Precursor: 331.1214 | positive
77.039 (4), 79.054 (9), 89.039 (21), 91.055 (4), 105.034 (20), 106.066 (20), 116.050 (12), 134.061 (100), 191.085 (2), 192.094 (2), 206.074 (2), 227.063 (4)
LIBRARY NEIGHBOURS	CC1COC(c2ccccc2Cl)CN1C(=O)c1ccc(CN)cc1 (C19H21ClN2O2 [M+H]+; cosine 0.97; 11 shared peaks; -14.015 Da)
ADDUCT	[M+H]+
FORMULA	C18H19ClN2O2
FRAGMENTS	134.061 C8H8NO+, 106.066 C7H8N+, 89.039 C7H5+
SMILES	NCc1ccc(C(=O)N2CCOC(c3ccccc3Cl)C2)cc1
INSTRUMENT	Bruker timsTOF Pro 2
COLLISION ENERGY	40 eV
CCS	176.2
